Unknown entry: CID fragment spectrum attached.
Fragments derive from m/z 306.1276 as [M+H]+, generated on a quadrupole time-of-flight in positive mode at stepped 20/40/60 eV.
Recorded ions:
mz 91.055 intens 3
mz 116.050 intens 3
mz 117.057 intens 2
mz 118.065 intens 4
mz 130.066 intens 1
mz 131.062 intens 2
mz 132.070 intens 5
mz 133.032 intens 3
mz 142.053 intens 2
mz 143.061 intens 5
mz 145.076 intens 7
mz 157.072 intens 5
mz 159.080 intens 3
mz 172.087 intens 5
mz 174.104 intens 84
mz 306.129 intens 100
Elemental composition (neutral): C15H19N3O2S. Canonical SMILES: c1nc(N(C)C2CCS(=O)(=O)CC2)c2cccc(C)c2n1.
